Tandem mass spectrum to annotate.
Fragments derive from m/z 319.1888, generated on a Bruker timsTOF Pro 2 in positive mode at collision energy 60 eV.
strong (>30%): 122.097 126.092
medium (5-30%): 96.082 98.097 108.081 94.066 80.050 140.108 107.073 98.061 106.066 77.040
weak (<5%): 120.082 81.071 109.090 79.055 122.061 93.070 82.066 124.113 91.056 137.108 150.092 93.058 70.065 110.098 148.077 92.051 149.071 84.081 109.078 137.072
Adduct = [M+H]+
Neutral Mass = 318.1804
Precursor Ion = C15H23N6O2+
Formula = C15H22N6O2
Groups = alcohol; tertiary amine; piperidine
Smiles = OC1(Cc2nc(C3CC3)no2)CCCN(CCn2cncn2)C1
